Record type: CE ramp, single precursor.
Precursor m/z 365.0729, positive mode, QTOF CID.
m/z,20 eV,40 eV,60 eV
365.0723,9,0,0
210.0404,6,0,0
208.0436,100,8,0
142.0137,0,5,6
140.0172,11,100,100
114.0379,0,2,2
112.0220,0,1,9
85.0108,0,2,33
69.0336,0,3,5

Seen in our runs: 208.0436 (C10H10NO2S+) tops the low-energy scan, 140.0172 (C6H6NOS+) tops the high-energy scan.
1. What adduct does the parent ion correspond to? [M+H]+
2. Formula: C17H17ClN2O3S
3. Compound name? N-(5-chloro-2-methoxyphenyl)-5-cyclopropaneamido-3-methylthiophene-2-carboxamide
4. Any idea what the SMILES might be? COc1ccc(Cl)cc1NC(=O)c1sc(NC(=O)C2CC2)cc1C
